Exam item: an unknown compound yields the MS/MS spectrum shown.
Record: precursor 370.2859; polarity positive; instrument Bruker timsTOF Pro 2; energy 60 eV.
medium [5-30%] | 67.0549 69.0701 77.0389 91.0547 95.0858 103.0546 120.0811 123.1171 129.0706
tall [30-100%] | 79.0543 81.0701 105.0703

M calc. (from [M+H]+): 370.2859 - 1.0073 = 369.2786 Da
formula_candidates=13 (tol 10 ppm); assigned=C23H35N3O; error=+1.7 ppm; rdbe=8
Fragment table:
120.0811 C8H10N+, loss of C15H26N2O
105.0703 C8H9+, loss of C15H27N3O
103.0546 C8H7+, loss of C15H29N3O
81.0701 C6H9+, loss of C17H27N3O
79.0543 C6H7+, loss of C17H29N3O
77.0389 C6H5+, loss of C17H31N3O; phenyl
67.0549 C5H7+, loss of C18H29N3O
Confirmed: CC1(C)C2CCCC2C1NCc1cccc(CN2CCCC(C(N)=O)C2)c1 (C23H35N3O).
